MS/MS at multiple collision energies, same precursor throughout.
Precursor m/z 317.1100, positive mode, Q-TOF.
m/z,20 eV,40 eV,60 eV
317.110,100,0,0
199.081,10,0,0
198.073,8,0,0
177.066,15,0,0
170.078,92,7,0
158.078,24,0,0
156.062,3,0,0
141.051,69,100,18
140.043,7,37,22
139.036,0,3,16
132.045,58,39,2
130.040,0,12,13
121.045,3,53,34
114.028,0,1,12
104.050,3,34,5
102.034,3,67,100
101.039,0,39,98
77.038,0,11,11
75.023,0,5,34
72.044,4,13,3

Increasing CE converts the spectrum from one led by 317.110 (C17H15F2N2O2+) to one led by 102.034 (C7H4N+).
Question: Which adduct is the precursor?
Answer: [M+H]+
Question: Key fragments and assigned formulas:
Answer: 177.066 C9H9N2O2+; 170.078 C9H10F2N+; 158.078 C8H10F2N+; 141.051 C8H7F2+; 140.043 C8H6F2+; 139.036 C8H5F2+; 132.045 C8H6NO+; 121.045 C8H6F+
Question: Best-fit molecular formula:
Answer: C17H14F2N2O2
Question: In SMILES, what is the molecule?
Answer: N#Cc1ccc(OCC(=O)NCCc2cc(F)cc(F)c2)cc1
